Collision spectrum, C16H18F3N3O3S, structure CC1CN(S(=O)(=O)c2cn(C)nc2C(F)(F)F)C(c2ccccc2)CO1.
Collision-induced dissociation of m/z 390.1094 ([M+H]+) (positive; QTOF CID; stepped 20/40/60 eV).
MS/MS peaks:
major [above 30% of base peak]: 212.994 [C5H4F3N2O2S+]; 270.052 [C8H11F3N3O2S+]; 390.111 [C16H19F3N3O3S+]; 230.041. moderate [5-30%]: 190.008 [C5H5FN3O2S+]; 149.032 [C5H4F3N2+]; 250.046 [C8H10F2N3O2S+]; 170.002 [C5H4N3O2S+]; 146.029. minor [below 5%]: 103.054 [C8H7+]; 166.078; 150.042; 190.993; 129.070; 203.030; 211.000.
CCS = 188.0
